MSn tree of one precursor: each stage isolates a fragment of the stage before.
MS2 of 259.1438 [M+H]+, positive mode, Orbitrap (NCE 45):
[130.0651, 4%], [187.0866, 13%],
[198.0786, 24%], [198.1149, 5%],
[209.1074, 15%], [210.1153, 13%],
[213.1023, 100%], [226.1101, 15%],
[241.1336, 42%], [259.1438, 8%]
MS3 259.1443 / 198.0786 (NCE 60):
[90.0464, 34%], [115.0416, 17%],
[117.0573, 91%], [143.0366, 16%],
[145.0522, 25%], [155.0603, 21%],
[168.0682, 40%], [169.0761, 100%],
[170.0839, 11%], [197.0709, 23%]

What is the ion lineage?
C15H19N2O2+, minus C3H9O gives C12H10N2O+
{"formula": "C15H18N2O2", "smiles": "COc1cccc2c(N3CCCC(O)C3)nccc12"}
